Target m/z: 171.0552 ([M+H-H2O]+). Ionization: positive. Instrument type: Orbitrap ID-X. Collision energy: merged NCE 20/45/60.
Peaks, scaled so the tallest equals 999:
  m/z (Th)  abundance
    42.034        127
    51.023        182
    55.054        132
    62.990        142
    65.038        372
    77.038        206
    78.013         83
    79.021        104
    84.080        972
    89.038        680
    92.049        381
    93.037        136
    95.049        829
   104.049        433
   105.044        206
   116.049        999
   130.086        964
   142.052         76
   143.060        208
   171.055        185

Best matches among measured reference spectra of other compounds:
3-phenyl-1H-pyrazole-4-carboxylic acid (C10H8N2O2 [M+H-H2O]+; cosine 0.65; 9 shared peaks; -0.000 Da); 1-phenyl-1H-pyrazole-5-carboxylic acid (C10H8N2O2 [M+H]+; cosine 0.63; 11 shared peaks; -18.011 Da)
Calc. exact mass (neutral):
188.0586
Formulas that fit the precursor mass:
C10H8N2O2 (-0.5 ppm), C7H12ClF3 (+2.8 ppm), C5H9ClN6 (+4.1 ppm)
What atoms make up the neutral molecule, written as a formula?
C10H8N2O2
Can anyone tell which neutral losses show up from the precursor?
CO (carbon monoxide) to 143.060
Can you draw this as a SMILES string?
O=C(O)c1cn(-c2ccccc2)cn1
